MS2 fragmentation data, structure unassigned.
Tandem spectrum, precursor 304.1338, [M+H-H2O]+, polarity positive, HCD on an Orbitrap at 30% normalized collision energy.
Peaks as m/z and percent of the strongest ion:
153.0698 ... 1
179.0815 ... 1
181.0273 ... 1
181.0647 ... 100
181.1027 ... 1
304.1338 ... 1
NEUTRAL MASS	321.1365
FRAGMENTS	181.0647 C13H9O+
FORMULA	C20H19NO3
SMILES	c1cc(C(=O)NCC(C)(O)c2ccco2)ccc1-c1ccccc1
